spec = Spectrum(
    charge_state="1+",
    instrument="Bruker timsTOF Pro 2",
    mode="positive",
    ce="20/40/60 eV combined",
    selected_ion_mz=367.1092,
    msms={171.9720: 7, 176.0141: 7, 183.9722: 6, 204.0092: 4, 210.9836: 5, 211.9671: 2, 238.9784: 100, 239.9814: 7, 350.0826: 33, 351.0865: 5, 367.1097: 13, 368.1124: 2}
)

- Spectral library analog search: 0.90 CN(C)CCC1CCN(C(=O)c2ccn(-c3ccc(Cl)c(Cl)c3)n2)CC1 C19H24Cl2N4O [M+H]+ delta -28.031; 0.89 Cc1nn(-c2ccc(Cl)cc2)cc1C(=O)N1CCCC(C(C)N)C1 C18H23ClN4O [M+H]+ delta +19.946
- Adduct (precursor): [M+H]+
- Candidate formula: C17H20Cl2N4O
- Interpreted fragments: 350.0826 C17H18Cl2N3O+; 238.9784 C10H5Cl2N2O+; 210.9836 C9H5Cl2N2+
- Neutral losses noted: H3N (ammonia) to 350.0826
- Structure, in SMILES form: CC(N)C1CCCN(C(=O)c2cnn(-c3ccc(Cl)cc3Cl)c2)C1
